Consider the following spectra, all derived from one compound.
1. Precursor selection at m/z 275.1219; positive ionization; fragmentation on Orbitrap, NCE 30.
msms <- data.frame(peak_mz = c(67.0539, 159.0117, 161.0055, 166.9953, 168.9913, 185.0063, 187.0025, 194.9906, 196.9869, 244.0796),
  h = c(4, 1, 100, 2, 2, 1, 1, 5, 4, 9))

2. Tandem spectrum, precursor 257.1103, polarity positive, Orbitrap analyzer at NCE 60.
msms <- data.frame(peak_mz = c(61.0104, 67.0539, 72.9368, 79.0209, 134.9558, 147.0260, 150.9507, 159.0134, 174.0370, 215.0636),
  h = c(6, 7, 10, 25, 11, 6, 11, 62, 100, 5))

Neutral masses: 274.1146 from 275.1219 as [M+H]+; 274.1136 from 257.1103 as [M+H-H2O]+.
Formula: C15H18N2OS
Fragments: from the [M+H]+ precursor, 244.0796 C14H14NOS+, 161.0055 C9H5OS+, 67.0539 C5H7+
Smiles: CN(C(=O)c1cc2ccccc2s1)C(CN)C1CC1
